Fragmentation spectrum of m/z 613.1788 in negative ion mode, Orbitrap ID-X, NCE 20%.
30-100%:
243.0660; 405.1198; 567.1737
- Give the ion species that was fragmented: [M+HCOO]-
- Empirical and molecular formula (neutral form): C26H32O14
- Identify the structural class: Stilbenes / Stilbene glycosides
- Molecular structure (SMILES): OCC1OC(Oc2cc(O)cc(C=Cc3ccc(OC4OC(CO)C(O)C(O)C4O)cc3O)c2)C(O)C(O)C1O
- What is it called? Mulberroside A
